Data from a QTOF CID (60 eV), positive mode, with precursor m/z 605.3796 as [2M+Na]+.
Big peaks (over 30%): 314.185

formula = C16H25N3O2
